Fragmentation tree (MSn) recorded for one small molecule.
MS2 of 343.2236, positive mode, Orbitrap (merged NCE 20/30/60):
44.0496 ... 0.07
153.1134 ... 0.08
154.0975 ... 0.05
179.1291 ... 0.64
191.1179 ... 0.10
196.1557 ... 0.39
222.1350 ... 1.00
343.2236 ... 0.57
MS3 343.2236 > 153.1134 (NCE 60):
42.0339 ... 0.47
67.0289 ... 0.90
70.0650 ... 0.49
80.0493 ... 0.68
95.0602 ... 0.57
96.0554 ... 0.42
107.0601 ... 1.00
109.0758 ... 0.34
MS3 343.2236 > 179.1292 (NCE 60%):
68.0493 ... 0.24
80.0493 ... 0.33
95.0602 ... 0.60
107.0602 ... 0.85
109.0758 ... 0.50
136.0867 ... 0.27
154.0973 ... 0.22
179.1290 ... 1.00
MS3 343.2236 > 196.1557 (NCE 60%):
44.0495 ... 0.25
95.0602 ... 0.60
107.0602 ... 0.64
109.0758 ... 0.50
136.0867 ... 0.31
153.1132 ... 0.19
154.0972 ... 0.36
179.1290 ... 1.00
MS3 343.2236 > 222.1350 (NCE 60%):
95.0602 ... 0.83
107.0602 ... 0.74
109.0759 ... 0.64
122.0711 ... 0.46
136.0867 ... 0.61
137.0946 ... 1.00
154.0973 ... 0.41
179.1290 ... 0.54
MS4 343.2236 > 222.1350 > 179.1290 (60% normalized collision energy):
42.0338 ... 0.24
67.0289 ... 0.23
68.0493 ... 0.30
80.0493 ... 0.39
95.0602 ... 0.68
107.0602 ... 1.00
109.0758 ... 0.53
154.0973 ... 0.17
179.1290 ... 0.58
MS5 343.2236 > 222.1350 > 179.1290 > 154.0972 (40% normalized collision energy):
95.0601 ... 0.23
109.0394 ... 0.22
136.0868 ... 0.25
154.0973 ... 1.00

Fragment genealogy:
C18H27N6O+ -(C11H14N2O)-> C7H13N4+
C18H27N6O+ -(C9H12N2O)-> C9H15N4+
C18H27N6O+ -(C9H9NO)-> C9H18N5+
C18H27N6O+ -(C8H11N)-> C10H16N5O+ -(CHNO)-> C9H15N4+
ADDUCT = [M+H]+
FORMULA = C18H26N6O
SMILES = Cc1cc(N(C)C)nc(NCCNC(=O)Nc2ccc(C)c(C)c2)n1
